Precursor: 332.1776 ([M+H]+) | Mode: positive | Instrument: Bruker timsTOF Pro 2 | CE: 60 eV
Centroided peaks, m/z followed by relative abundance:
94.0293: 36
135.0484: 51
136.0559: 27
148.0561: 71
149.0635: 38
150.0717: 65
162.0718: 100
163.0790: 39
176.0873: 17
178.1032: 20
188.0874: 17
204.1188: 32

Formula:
C18H22FN3O2
Tentative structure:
CC(NC(=O)c1ccc[nH]1)c1cc(F)ccc1N1CCC(O)CC1
